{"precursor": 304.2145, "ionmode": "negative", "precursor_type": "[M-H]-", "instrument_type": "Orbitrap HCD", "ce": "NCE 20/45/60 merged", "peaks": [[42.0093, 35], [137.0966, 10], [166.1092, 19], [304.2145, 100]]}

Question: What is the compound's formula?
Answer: C16H27N5O
Question: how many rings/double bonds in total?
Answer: 6
Question: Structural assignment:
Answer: CC1CCCCC1CC(=O)N1CCCC(Cc2nn[nH]n2)C1
